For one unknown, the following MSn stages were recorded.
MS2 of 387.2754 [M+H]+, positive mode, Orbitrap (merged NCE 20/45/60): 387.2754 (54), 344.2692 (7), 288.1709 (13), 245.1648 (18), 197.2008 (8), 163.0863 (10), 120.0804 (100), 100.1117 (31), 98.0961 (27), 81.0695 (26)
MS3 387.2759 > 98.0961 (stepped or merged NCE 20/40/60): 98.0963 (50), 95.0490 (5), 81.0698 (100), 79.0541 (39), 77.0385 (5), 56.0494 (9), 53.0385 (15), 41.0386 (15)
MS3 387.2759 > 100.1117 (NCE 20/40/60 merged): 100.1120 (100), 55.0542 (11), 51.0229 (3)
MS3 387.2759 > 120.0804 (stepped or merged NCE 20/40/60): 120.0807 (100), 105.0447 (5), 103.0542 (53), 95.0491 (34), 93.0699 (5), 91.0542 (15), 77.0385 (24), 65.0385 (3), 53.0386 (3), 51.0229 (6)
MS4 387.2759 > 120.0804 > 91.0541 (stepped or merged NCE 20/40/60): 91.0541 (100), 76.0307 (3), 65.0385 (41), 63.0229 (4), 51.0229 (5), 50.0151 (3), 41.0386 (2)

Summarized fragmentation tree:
C22H35N4O2+ -(C16H23N3O2)-> C6H12N+
C22H35N4O2+ -(C16H21N3O2)-> C6H14N+
C22H35N4O2+ -(C14H25N3O2)-> C8H10N+ -(CH3N)-> C7H7+
1. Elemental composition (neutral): C22H34N4O2
2. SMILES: CC1CCN(C2CCC(NC(=O)C(Cc3ccccc3)NC(N)=O)CC2)CC1
